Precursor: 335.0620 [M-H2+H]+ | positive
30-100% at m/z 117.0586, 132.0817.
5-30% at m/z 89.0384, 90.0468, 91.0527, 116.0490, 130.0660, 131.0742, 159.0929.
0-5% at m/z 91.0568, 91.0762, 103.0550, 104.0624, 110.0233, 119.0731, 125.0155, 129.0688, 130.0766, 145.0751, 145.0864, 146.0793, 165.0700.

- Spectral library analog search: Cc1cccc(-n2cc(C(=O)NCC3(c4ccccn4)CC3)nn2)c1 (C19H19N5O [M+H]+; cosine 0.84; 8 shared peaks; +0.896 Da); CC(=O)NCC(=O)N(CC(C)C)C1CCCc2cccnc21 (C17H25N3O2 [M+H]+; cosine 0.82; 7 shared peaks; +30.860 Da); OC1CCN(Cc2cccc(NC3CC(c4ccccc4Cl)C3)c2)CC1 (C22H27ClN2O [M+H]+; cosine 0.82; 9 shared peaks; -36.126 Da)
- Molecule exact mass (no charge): 336.0699
- What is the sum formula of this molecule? C16H17ClN2O2S
- For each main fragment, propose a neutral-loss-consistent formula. 132.0817 C9H10N+; 131.0742 C9H9N+; 117.0586 C8H7N+
- Detected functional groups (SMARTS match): tertiary amine, aniline nitrogen, sulfonamide, benzene ring, aryl chloride
- Assigned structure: c1ccc(Cl)cc1S(=O)(=O)N1CCN(C)Cc2ccccc21
- MS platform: Bruker timsTOF Pro 2
- Collision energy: 60 eV
- CCS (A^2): 171.0
